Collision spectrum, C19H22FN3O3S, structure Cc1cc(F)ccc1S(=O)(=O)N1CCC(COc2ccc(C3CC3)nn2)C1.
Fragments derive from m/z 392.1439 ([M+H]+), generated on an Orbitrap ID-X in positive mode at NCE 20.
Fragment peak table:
Big peaks [> 30 %]	256.0800 [C12H15FNO2S+]; 202.0330 [C8H9FNO2S+]; 392.1437 [C19H23FN3O3S+]
Mid-size peaks [5–30 %]	173.0066 [C7H6FO2S+]; 296.0951
Small peaks [≤ 5 %]	137.0706 [C7H9N2O+]
